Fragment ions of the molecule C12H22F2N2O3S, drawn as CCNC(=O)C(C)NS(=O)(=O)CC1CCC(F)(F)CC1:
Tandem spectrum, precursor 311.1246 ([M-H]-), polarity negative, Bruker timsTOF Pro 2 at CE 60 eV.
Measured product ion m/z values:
m_z = 61.972 relInt = 30 label = NOS-, m_z = 63.964 relInt = 999 label = O2S-, m_z = 78.972 relInt = 141 label = HNO2S-, m_z = 78.974 relInt = 49, m_z = 79.982 relInt = 308 label = H2NO2S-, m_z = 98.062 relInt = 97 label = C5H8NO-, m_z = 105.999 relInt = 46 label = C2H4NO2S-, m_z = 109.011 relInt = 28, m_z = 115.087 relInt = 409 label = C5H11N2O-, m_z = 192.051 relInt = 29, m_z = 197.043 relInt = 30
